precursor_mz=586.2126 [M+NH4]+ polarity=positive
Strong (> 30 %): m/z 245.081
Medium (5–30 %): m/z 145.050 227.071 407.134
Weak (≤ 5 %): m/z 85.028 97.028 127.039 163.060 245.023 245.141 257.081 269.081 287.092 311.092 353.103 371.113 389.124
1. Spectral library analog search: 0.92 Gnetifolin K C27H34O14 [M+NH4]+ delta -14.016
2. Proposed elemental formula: C26H32O14
3. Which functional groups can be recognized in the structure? phenol; alcohol; glycoside; benzene ring
4. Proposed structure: C(=Cc1cc(O)cc(OC2OC(CO)C(O)C(O)C2O)c1)c1ccc(OC2OC(CO)C(O)C(O)C2O)cc1O
5. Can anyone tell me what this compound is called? Mulberroside A
6. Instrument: Orbitrap ID-X
7. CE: NCE 20%
